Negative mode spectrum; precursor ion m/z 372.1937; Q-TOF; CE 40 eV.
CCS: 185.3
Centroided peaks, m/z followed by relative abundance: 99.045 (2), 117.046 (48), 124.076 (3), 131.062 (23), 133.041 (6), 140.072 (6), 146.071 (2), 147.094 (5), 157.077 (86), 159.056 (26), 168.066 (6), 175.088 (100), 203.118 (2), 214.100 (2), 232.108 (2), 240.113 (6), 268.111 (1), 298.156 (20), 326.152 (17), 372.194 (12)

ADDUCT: [M-H]-
FORMULA: C20H27N3O4
SMILES: c1cccc2c1NC(=O)C(C)(C)N2C(=O)CN1CCCC(C(=O)OCC)C1
NAME: ethyl 1-[2-(2,2-dimethyl-3-oxo-1,2,3,4-tetrahydroquinoxalin-1-yl)-2-oxoethyl]piperidine-3-carboxylate
